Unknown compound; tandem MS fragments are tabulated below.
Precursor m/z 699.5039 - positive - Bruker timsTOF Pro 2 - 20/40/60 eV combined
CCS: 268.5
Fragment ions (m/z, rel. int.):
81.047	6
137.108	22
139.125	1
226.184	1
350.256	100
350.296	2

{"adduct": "[2M+H]+", "formula": "C18H31N5O2", "name": "1-[(1-tert-butyl-1H-pyrazol-4-yl)methyl]-4-[(2R,4S)-4-methoxypyrrolidine-2-carbonyl]piperazine", "smiles": "c1(CN2CCN(C(=O)C3CC(OC)CN3)CC2)cnn(C(C)(C)C)c1"}
